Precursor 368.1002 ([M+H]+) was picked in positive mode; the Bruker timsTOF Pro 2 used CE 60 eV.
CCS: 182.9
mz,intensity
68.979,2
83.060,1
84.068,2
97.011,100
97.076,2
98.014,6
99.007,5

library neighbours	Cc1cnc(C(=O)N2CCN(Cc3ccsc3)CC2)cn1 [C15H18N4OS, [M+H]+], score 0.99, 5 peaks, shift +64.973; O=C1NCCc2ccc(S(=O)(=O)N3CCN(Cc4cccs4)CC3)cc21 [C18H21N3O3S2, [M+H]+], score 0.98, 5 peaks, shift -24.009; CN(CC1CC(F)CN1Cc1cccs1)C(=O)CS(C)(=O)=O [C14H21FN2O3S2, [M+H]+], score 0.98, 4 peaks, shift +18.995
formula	C17H19ClFN3OS
fragments	97.011 C5H5S+
smiles	O=C(CN1CCN(Cc2cccs2)CC1)Nc1ccc(F)cc1Cl
